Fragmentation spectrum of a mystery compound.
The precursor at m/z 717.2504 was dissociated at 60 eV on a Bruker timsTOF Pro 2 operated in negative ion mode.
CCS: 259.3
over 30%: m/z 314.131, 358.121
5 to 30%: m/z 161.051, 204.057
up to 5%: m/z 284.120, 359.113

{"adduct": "[2M-H]-", "formula": "C18H18FN3O4", "smiles": "O=C(c1cc(-c2ccc(F)cc2)[nH]n1)N1CC2COCCC2(C(=O)O)C1"}
